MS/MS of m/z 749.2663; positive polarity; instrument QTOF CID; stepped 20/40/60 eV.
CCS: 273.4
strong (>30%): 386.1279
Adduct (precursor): [2M+Na]+
From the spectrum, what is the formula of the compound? C21H18FN3O2
What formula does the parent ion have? C42H36F2N6NaO4+
For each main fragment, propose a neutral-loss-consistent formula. 386.1279 C21H18FN3NaO2+
